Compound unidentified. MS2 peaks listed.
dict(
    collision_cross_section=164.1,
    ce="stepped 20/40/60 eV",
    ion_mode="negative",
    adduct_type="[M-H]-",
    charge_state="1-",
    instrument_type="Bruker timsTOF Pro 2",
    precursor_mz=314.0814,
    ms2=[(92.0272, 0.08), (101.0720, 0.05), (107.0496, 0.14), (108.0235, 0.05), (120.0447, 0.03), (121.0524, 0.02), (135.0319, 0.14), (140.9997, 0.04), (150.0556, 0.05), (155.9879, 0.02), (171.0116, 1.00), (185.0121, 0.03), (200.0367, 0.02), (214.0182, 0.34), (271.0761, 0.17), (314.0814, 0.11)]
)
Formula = C12H17N3O5S
Smiles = CNC(=O)CN(C)S(=O)(=O)c1ccc(OC)c(C(N)=O)c1
